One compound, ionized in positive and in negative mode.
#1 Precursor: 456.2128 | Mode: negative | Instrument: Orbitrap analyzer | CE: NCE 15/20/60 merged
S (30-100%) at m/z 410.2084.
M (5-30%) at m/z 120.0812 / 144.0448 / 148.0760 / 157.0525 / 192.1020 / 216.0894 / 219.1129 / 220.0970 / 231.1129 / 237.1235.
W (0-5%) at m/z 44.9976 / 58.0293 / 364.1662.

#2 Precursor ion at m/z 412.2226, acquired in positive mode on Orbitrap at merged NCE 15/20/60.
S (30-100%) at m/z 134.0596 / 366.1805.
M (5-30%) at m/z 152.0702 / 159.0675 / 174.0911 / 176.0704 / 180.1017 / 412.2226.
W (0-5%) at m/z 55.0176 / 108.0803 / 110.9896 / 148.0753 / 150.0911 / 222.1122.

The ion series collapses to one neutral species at 411.2146 from 456.2128 as [M+HCOO]-; 411.2153 from 412.2226 as [M+H]+.
Molecular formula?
C23H29N3O4
Assign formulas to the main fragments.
from the [M+H]+ precursor, 366.1805 C21H24N3O3+, 176.0704 C10H10NO2+, 174.0911 C11H12NO+, 152.0702 C8H10NO2+, 134.0596 C8H8NO+
Putative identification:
ETHYL 5-(2-{[2-(5-METHOXY-1H-INDOL-3-YL)ETHYL]CARBAMOYL}ETHYL)-2,4-DIMETHYL-1H-PYRROLE-3-CARBOXYLATE
Structure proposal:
CCOC(=O)c1c(C)[nH]c(CCC(=O)NCCc2c[nH]c3ccc(OC)cc23)c1C
